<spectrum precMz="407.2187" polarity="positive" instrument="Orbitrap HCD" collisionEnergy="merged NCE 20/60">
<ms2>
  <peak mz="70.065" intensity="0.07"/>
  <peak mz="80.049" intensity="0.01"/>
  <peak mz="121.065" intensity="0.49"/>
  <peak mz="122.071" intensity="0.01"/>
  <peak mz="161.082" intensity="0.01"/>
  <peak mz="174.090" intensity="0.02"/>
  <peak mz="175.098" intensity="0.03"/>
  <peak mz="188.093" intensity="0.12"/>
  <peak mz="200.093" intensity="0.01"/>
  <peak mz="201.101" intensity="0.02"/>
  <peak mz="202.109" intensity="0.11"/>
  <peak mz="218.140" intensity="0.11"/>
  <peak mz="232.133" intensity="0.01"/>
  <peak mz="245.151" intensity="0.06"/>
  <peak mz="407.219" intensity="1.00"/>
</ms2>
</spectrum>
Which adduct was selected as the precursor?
[M+H]+
Give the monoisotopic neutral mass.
406.2117
Give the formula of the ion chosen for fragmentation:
C22H27N6O2+
Which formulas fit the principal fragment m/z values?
218.140 C11H16N5+, 202.109 C10H12N5+, 188.093 C9H10N5+, 121.065 C8H9O+, 70.065 C4H8N+
What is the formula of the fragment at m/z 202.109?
C10H12N5+
Assign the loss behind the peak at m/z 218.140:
C11H11NO2
Which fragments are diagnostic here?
121.065 = methoxybenzyl
Anyone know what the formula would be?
C22H26N6O2
double_bond_equivalents:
13
Groups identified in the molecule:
amide; methoxy; benzene ring; piperazine
Assigned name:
1-(4-{3-CYCLOPROPYL-[1,2,4]TRIAZOLO[4,3-B]PYRIDAZIN-7-YL}PIPERAZIN-1-YL)-3-(4-METHOXYPHENYL)PROPAN-1-ONE
Inferred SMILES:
COc1ccc(CCC(=O)N2CCN(c3cnn4c(C5CC5)nnc4c3)CC2)cc1
